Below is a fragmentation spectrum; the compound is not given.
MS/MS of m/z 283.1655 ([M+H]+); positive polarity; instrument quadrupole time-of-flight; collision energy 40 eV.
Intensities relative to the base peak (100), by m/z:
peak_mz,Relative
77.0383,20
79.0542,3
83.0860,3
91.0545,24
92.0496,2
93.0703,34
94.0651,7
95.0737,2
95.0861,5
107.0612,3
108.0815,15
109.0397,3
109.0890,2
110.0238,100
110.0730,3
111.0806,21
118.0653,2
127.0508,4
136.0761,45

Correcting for [M+H]+, the parent compound comes out at 283.1655 - 1.0073 = 282.1582 Da.
The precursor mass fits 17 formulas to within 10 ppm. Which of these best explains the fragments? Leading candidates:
C14H22N2O4 +0.9 ppm, 100%
C15H18N6 -3.8 ppm, 65%
C17H21F3 -4.6 ppm, 30%
C15H23FN2S +5.8 ppm, 41%
C12H19FN6O -7.8 ppm, 99%
Selected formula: C14H22N2O4 (error +0.9 ppm, RDBE 5).
Going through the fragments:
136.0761 C8H10NO+, loss of C6H13NO3
111.0806 C7H11O+, loss of C7H12N2O3
110.0238 C5H4NO2+, loss of C9H19NO2
108.0815 C7H10N+, loss of C7H13NO4
94.0651 C6H8N+, loss of C8H15NO4
93.0703 C7H9+, loss of C7H14N2O4
91.0545 C7H7+, loss of C7H16N2O4
Cleavage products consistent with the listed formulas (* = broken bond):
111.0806 *C1CC(*)(CO)C1(C)C
110.0238 *C(=O)c1cc(C)on1
Record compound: N-[3-ethoxy-1-(hydroxymethyl)-2,2-dimethylcyclobutyl]-5-methyl-1,2-oxazole-3-carboxamide [C14H22N2O4] CCOC1CC(CO)(NC(=O)c2cc(C)on2)C1(C)C
